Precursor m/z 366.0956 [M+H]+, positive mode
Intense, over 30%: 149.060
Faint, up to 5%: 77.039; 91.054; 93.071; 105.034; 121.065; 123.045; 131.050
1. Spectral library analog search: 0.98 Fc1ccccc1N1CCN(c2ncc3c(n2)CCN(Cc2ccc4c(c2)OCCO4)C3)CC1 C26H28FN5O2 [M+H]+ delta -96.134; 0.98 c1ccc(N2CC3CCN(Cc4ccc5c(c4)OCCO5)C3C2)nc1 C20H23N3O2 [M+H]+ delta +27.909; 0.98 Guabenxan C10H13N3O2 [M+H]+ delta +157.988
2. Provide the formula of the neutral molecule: C16H19N3O3S2
3. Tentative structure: CCN(Cc1ccc2c(c1)OCCO2)C(=O)CSc1nnc(C)s1
4. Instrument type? Bruker timsTOF Pro 2
5. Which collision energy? 40 eV
6. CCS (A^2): 183.4
